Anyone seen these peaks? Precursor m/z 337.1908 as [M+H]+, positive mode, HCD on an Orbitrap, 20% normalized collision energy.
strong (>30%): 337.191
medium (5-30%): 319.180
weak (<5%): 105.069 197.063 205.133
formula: C21H24N2O2
smiles: Cc1cccc(CC(=O)Nc2ccc(C)c(N3CCCCC3=O)c2)c1
